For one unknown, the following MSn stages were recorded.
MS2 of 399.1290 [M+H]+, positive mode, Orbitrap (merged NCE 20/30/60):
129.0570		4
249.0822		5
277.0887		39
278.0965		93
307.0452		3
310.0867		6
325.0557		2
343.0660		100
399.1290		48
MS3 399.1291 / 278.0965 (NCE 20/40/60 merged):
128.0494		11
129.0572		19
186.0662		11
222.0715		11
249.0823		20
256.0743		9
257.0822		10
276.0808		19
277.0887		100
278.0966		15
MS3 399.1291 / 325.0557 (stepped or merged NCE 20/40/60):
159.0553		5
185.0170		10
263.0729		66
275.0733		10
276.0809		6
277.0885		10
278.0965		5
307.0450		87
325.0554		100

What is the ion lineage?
C20H20FN4O2S+, minus C4H10O gives C16H10FN4OS+
Question: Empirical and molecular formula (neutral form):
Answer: C20H19FN4O2S
Question: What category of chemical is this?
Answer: Quinolines and derivatives / Aminoquinolines and derivatives
Question: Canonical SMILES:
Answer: CC(C)(C)S(=O)(=O)c1ccc2nccc(Nc3n[nH]c4ccc(F)cc34)c2c1
